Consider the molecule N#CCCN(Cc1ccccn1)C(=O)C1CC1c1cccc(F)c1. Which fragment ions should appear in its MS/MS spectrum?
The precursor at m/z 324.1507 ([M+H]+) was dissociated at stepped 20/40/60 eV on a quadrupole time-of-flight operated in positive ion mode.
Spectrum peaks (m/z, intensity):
TALL (over 30%) | 115.055 135.061 [C9H8F+] 145.045 [C10H6F+] 162.103 163.056 [C10H8FO+] 324.151 [C19H19FN3O+]
MEDIUM (5 to 30%) | 92.050 109.045 [C7H6F+] 121.077 125.039 133.045 [C9H6F+] 173.052
